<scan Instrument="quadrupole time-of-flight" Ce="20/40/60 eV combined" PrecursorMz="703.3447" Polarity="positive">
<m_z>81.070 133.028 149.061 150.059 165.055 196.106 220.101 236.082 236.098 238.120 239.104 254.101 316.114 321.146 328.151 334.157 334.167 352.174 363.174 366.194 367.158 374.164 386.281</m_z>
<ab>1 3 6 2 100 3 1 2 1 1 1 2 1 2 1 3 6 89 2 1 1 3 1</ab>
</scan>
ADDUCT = [2M+H]+
NEUTRAL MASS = 351.1682
FORMULA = C18H25NO6
FRAGMENTS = 352.174 C18H26NO6+, 334.167 C18H24NO5+, 165.055 C9H9O3+, 149.061 C9H9O2+
RDBE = 7
GROUPS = carboxylic acid, amide, methoxy, benzene ring
SMILES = C(NC(=O)C(C)OCC1CCCCO1)c1ccc(OC)c(C(=O)O)c1
